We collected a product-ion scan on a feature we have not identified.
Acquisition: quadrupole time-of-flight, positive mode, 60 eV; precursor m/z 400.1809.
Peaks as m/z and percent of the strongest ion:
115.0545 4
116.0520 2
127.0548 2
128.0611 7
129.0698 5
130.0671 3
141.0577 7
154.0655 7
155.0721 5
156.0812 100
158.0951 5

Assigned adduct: [M+H]+. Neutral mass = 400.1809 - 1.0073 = 399.1736 Da.
formula_candidates=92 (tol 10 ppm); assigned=C20H25N5O2S; error=+1.8 ppm; rdbe=11
Fragments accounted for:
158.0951 C11H12N+, loss of C9H14N4O2S
156.0812 C11H10N+, loss of C9H16N4O2S
154.0655 C11H8N+, loss of C9H18N4O2S
141.0577 C10H7N+, loss of C10H19N4O2S
So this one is 6-({4-[(1,2-dimethyl-1H-imidazol-4-yl)sulfonyl]piperazin-1-yl}methyl)-2-methylquinoline, C20H25N5O2S, with SMILES Cc1ccc2cc(CN3CCN(S(=O)(=O)c4cn(C)c(C)n4)CC3)ccc2n1.
